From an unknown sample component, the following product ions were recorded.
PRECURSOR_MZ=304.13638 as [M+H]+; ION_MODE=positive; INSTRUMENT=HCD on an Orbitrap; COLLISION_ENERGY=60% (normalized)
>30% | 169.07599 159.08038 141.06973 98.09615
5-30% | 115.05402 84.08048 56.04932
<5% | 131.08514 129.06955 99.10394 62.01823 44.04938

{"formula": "C17H21NO2S", "smiles": "Cc1ccc2cc(S(=O)(=O)N3CCC(C)CC3)ccc2c1"}
